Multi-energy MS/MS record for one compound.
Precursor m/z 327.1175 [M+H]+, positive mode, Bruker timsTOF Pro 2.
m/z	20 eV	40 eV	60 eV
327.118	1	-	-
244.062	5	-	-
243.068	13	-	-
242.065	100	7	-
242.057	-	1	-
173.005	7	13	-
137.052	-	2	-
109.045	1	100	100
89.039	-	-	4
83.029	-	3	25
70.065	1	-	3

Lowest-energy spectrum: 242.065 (C11H13FNO2S+) on top. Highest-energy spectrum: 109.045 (C7H6F+) on top.
Which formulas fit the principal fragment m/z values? 242.065 C11H13FNO2S+; 109.045 C7H6F+. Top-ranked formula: C15H19FN2O3S. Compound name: N-cyclopropyl-1-(3-fluoro-5-methylbenzenesulfonyl)pyrrolidine-2-carboxamide. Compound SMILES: c1(C)cc(F)cc(S(=O)(=O)N2CCCC2C(=O)NC2CC2)c1.
